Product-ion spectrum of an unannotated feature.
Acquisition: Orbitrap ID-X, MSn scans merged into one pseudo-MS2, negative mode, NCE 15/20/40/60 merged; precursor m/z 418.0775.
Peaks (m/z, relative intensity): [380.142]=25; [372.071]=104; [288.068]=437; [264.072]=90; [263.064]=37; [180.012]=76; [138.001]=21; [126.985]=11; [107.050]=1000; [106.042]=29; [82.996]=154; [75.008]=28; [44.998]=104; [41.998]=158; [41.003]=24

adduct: [M+HCOO]-
formula: C19H19NO3S2
rdbe: 11
groups: amide; alcohol; benzene ring; thiophene
smiles: Cc1ccccc1OCC(=O)NCC(O)(c1cccs1)c1cccs1
